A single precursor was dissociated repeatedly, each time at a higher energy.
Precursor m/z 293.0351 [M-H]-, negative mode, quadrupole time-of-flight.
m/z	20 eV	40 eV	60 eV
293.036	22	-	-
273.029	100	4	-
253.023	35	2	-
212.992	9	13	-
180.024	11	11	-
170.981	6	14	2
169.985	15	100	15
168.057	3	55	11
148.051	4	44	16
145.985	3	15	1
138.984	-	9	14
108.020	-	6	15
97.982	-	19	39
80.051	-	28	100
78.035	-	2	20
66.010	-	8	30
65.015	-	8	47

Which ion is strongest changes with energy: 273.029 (C9H10FN4OS2-) at the low end, 80.051 (C5H6N-) at the high end.
Neutral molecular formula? C9H12F2N4OS2. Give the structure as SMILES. CSc1nsc(NC(=O)N(CC(F)F)C2CC2)n1.
